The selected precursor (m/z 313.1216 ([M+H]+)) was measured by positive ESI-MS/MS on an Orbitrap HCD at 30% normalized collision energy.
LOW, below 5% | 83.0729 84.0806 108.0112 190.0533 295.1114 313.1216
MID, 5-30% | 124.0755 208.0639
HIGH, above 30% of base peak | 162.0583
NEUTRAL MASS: 312.1144
PRECURSOR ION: C14H21N2O4S+
FRAGMENTS: 162.0583 C6H12NO2S+; 124.0755 C7H10NO+; 84.0806 C5H10N+
DIAGNOSTIC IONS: 84.0806 = tetrahydropyridinium (piperidine type)
FORMULA: C14H20N2O4S
RDBE: 6
GROUPS: amide; methoxy; sulfonamide; benzene ring; piperidine
SMILES: c1(OC)ccccc1NC(=O)C1CCCN(S(C)(=O)=O)C1
